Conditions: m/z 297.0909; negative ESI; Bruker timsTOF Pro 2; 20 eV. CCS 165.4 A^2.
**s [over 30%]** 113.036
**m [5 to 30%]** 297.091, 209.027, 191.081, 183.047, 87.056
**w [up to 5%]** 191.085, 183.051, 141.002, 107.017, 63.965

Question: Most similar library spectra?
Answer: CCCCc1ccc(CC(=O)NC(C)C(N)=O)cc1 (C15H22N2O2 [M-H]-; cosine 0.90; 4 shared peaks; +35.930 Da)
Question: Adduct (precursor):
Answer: [M-H]-
Question: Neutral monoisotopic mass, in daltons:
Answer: 298.0987
Question: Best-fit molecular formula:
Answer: C13H18N2O4S
Question: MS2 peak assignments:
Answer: 209.027 C10H9O3S-; 191.081 C10H11N2O2-; 113.036 C4H5N2O2-; 87.056 C3H7N2O-
Question: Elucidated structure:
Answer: CCCS(=O)(=O)c1ccccc1C(=O)NC(C)C(N)=O
Question: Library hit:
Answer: 2-{[2-(propane-1-sulfonyl)phenyl]formamido}propanamide
